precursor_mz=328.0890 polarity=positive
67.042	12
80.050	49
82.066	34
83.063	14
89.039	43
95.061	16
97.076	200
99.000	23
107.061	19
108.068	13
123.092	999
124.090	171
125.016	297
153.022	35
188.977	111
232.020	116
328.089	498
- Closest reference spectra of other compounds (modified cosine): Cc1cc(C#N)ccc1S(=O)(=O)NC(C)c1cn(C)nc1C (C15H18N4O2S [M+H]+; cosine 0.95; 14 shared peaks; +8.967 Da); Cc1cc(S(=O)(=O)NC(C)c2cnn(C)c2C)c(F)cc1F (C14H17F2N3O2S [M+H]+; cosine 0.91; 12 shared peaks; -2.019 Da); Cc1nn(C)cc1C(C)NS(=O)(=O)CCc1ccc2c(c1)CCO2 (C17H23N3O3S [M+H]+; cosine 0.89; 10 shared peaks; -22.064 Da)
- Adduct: [M+H]+
- Which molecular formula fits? C14H18ClN3O2S
- What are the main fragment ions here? 232.020 C9H11ClNO2S+, 188.977 C7H6ClO2S+, 125.016 C7H6Cl+, 123.092 C7H11N2+, 97.076 C5H9N2+, 89.039 C7H5+, 80.050 C5H6N+
- Which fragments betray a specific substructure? 125.016 = chlorobenzyl
- Molecular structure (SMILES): Cc1ccc(S(=O)(=O)NC(C)c2cn(C)nc2C)cc1Cl
- Proper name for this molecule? 3-chloro-N-[1-(1,3-dimethyl-1H-pyrazol-4-yl)ethyl]-4-methylbenzene-1-sulfonamide
- Instrument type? Bruker timsTOF Pro 2
- Energy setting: 20/40/60 eV combined
- CCS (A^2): 176.2
